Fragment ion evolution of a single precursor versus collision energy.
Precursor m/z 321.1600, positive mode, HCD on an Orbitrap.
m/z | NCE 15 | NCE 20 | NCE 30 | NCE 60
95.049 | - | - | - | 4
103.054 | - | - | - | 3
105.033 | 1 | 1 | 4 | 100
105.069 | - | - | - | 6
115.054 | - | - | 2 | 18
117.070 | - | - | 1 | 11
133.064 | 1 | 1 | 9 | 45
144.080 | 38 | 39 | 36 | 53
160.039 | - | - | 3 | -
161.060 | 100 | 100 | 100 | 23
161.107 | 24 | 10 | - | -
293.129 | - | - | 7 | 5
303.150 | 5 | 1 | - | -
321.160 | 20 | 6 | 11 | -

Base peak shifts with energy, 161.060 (C10H9O2+) first, then 105.033 (C7H5O+) at the top of the ramp.
Adduct	[M+H]+
Fragments	161.107 C10H13N2+; 161.060 C10H9O2+; 144.080 C10H10N+; 133.064 C9H9O+; 117.070 C9H9+; 115.054 C9H7+; 105.033 C7H5O+
Formula	C20H20N2O2
Name	N-[2-(1H-indol-3-yl)ethyl]-4-oxo-4-phenylbutanamide
Smiles	O=C(CCC(=O)c1ccccc1)NCCc1c[nH]c2ccccc12
